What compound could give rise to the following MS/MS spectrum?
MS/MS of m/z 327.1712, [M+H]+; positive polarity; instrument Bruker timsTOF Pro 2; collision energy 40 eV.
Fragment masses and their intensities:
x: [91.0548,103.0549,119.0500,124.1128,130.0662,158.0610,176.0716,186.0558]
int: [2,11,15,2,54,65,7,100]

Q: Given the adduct [M+H]+, what is the neutral mass? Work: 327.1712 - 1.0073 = 326.1639 Da.
40 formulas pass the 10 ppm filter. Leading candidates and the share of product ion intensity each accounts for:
C19H22N2O3 +2.7 ppm, 100%
C9H20F2N8O3 +3.9 ppm, 68%
C14H23ClN6O +5.3 ppm, 72%
C13H23N6O2P +5.9 ppm, 61%
C12H19FN8O2 +7.4 ppm, 61%
C19H22N2O3 (+2.7 ppm, RDBE 10) gives the best fit to the product ions.
Consistent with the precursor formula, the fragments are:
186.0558 C11H8NO2+, loss of C8H15NO
158.0610 C10H8NO+, loss of C9H15NO2
130.0662 C9H8N+, loss of C10H15NO3
119.0500 C8H7O+, loss of C11H16N2O2
103.0549 C8H7+, loss of C11H16N2O3
Annotated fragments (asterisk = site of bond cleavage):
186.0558 *C(=O)c1ncoc1-c1ccc(C)cc1
158.0610 *c1ncoc1-c1ccc(C)cc1
Pretty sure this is 3-[5-(4-methylphenyl)-1,3-oxazole-4-carbonyl]-3-azabicyclo[3.3.1]nonan-9-ol, C19H22N2O3, SMILES C1CCC2CN(C(=O)c3ncoc3-c3ccc(C)cc3)CC1C2O.
